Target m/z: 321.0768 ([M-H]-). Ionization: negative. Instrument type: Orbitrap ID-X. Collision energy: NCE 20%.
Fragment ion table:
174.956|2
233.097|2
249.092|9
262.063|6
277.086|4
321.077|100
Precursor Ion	C19H13O5-
Fragments	277.086 C18H13O3-, 262.063 C17H10O3-, 249.092 C17H13O2-
Formula	C19H14O5
Class	Organoheterocyclic compounds > Dihydrofurans
Np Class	Shikimates and Phenylpropanoids; Diazotetronic acids and derivatives; Pulvinones
Groups	ester; lactone; methoxy; benzene ring
Smiles	COC(=O)C(=C1OC(=O)C(c2ccccc2)=C1O)c1ccccc1
Name	vulpinic acid
